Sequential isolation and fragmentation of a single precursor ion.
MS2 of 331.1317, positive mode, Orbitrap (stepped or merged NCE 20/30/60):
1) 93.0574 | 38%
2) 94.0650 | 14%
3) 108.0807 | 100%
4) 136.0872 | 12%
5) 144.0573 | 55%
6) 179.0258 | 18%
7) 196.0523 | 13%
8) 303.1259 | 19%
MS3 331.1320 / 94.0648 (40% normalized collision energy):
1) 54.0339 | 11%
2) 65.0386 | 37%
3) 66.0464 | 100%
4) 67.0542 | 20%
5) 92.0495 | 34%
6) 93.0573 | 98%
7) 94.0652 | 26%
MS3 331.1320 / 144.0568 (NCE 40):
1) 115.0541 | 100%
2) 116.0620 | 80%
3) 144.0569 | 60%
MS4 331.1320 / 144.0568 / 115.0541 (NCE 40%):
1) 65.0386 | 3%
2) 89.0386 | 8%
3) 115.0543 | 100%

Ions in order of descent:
C17H20ClN4O+, minus C11H12ClN3O gives C6H8N+
adduct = [M+H]+
formula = C17H19ClN4O
smiles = Cn1nnc2c1CCC(NC(=O)C1CC1c1ccc(Cl)cc1)C2
